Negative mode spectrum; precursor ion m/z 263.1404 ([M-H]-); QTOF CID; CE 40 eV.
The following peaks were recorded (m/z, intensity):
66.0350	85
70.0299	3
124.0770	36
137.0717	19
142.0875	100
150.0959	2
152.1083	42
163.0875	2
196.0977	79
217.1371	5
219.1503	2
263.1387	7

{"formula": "C14H20N2O3", "name": "4-[3-(1H-pyrrol-1-yl)propanamido]cyclohexane-1-carboxylic acid", "smiles": "O=C(CCn1cccc1)NC1CCC(C(=O)O)CC1"}
